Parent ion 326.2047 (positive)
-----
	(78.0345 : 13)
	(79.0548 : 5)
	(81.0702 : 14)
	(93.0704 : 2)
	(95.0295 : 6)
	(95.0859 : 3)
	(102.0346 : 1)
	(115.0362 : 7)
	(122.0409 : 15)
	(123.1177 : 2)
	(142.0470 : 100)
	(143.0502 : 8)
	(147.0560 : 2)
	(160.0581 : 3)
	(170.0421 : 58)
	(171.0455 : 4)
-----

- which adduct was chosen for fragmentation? [M+H]+
- Formula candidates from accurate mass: C14H26F3N3O2 (-0.9 ppm), C12H31N5OS2 (+1.3 ppm), C17H25F2N3O (+2.6 ppm), C17H28FN3S (-4.2 ppm), C10H28N7O3P (-5.2 ppm); 20 CHNOPSFCl formulas within 10 ppm
- Molecular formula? C17H25F2N3O
- Top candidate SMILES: CC1(C)CC(NC(=O)c2ccc(C(C)(F)F)nc2)CC(C)(C)N1
- Chemical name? 6-(1,1-difluoroethyl)-N-(2,2,6,6-tetramethylpiperidin-4-yl)pyridine-3-carboxamide
- Which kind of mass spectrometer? Bruker timsTOF Pro 2
- Collision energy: 60 eV
